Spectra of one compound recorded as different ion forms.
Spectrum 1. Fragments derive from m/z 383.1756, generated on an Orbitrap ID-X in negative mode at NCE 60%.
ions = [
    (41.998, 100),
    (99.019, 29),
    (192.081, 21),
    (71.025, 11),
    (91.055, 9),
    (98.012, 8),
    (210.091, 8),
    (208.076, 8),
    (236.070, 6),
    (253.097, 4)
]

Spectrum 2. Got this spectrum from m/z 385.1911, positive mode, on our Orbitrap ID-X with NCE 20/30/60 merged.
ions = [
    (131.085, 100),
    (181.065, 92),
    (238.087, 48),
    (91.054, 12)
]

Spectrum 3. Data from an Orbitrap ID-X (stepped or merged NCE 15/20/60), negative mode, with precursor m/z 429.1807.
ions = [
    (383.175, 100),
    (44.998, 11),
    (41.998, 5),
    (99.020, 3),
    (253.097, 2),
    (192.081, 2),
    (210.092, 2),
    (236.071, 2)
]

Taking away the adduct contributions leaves 384.1829 from 383.1756 as [M-H]-, 384.1838 from 385.1911 as [M+H]+, 384.1825 from 429.1807 as [M+HCOO]-.
{"formula": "C25H24N2O2", "fragments": "from the [M-H]- precursor, 192.081 C14H10N-, 99.019 C3H3N2O2-, 91.055 C7H7-, 71.025 C2H3N2O-, 41.998 CNO-", "smiles": "c1cc(-c2ccccc2)ccc1C(=O)NCC(=O)NC1CCCc2ccccc21"}
